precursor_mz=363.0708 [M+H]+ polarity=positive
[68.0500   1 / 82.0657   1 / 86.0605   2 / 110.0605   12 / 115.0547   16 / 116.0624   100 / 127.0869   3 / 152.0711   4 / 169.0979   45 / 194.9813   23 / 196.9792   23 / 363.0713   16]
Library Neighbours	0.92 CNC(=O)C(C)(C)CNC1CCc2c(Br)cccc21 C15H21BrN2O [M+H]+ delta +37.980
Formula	C17H19BrN2O2
Fragments	194.9813 C9H8Br+, 169.0979 C8H13N2O2+, 116.0624 C9H8+
Groups	amide, benzene ring, aryl bromide
Smiles	Cc1noc(C)c1CCC(=O)NC1CCc2c(Br)cccc21
Instrument	Bruker timsTOF Pro 2
Collision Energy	20/40/60 eV combined
Ccs	176.6
